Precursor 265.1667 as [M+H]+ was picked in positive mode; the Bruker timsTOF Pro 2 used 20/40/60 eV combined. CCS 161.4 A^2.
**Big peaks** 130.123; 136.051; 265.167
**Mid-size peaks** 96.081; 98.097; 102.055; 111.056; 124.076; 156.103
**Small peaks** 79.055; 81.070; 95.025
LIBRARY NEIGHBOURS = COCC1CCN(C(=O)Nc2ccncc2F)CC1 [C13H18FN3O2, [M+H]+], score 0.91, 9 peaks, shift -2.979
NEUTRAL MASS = 264.1586
CANDIDATE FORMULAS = C10H21FN4O3 (-1.3 ppm), C13H20N4O2 (+3.0 ppm), C12H25ClN2O2 (-3.9 ppm); 8 CHNOPSFCl formulas within 10 ppm
FORMULA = C13H20N4O2
SMILES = COCC1CCCN(C(=O)Nc2ccnc(C)n2)C1
